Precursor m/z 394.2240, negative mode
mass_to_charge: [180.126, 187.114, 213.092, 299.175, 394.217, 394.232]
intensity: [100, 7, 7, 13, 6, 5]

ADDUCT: [M-H]-
FORMULA: C22H29N5O2
RDBE: 11
SMILES: Cc1nc(CN2CCN(C(=O)C3CC34CC(C)(C)Oc3ccccc34)CC2)n[nH]1
INSTRUMENT: Bruker timsTOF Pro 2
COLLISION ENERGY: 40 eV
CCS: 212.4
